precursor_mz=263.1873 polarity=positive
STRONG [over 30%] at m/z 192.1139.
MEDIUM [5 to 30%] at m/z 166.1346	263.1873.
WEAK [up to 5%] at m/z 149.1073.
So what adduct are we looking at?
[M+H]+
Candidate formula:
C14H22N4O
Assign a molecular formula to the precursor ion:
C14H23N4O+
What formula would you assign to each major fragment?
192.1139 C10H14N3O+, 166.1346 C9H16N3+
What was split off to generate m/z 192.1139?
C4H9N
Identify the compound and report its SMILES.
O=C(NCCc1cn2c(n1)CCCC2)NCC1CC1
Instrument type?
Bruker timsTOF Pro 2
CE:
20 eV
CCS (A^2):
166.3
